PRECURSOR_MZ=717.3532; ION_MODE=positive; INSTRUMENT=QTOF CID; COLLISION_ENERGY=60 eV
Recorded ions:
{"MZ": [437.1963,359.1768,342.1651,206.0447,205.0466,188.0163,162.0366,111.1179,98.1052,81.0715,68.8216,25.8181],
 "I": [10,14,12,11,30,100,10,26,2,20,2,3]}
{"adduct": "[2M+H]+", "formula": "C20H26N2O2S", "smiles": "CCC(CC)C1CC(NC(=O)c2ccc(-c3cscn3)cc2)CCO1", "name": "N-[2-(pentan-3-yl)oxan-4-yl]-4-(1,3-thiazol-4-yl)benzamide"}
